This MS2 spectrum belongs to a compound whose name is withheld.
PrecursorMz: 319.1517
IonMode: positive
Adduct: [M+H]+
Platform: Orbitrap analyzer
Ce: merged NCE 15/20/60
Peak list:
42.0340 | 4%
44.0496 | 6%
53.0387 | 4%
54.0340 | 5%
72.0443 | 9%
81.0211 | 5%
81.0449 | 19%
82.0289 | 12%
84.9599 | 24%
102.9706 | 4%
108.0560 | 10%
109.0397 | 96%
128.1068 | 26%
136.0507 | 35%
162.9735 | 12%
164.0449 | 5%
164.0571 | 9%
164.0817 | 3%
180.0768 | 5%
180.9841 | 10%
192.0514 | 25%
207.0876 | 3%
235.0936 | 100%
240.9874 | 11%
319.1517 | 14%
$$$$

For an [M+H]+ ion, the uncharged species has mass 319.1517 - 1.0073 = 318.1444 Da.
The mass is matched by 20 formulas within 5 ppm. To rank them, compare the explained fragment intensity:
C14H18N6O3 +1.2 ppm, 86%
C9H19ClN10O +3.9 ppm, 84%
C14H26N2O2S2 +2.7 ppm, 73%
C11H19FN6O4 -2.4 ppm, 54%
Fragment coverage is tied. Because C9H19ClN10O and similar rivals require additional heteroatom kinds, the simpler C14H18N6O3 is chosen (+1.2 ppm; RDBE 9).
Fragment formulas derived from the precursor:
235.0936 C9H11N6O2+, loss of C5H8O
192.0514 C7H6N5O2+, loss of C7H13NO
164.0571 C6H6N5O+, loss of C8H13NO2
128.1068 C7H14NO+, loss of C7H5N5O2
82.0289 C4H4NO+, loss of C10H15N5O2
72.0443 C3H6NO+, loss of C11H13N5O2
44.0496 C2H6N+, loss of C12H13N5O3
Substructures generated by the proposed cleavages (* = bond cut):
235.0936 *CCN(*)C(=O)Cn1nnc2c(cnn2C)c1=O
192.0514 *C(=O)Cn1nnc2c(cnn2C)c1=O
164.0571 *Cn1nnc2c(cnn2C)c1=O
128.1068 *N1CCOCC1C1CC1
The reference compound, Cn1ncc2c(=O)n(CC(=O)N3CCOCC3C3CC3)nnc21, has the formula C14H18N6O3.
